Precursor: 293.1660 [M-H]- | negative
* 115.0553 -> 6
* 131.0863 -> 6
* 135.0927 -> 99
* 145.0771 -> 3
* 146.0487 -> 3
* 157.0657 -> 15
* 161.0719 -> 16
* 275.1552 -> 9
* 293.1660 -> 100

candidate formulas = C19H22N2O (+0.2 ppm), C9H20F2N8O (+1.6 ppm), C11H26N4O3S (+2.4 ppm), C14H22F4N2 (+4.6 ppm); 6 CHNOPSFCl formulas within 5 ppm
formula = C19H22N2O
fragments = 275.1552 C19H19N2-, 161.0719 C9H9N2O-, 157.0657 C11H9O-, 135.0927 C8H11N2-, 131.0863 C10H11-
neutral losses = H2O (water) to 275.1552
smiles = Cc1cc(C)c(NC(=O)C2CC2c2ccccc2C)c(C)n1
name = rac-(1R,2R)-2-(2-methylphenyl)-N-(2,4,6-trimethylpyridin-3-yl)cyclopropane-1-carboxamide
instrument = Orbitrap ID-X, MSn scans merged into one pseudo-MS2
collision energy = stepped or merged NCE 20/40/45/60
